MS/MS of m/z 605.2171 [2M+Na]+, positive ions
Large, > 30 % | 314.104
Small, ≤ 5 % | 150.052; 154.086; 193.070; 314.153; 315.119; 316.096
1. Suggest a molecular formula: C12H21NO5S
2. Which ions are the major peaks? 314.104 C12H21NNaO5S+
3. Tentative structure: CC(C)CS(=O)(=O)CC(=O)N1CCCC(C(=O)O)C1
4. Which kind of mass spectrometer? Bruker timsTOF Pro 2
5. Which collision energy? 60 eV
6. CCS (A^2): 227.4
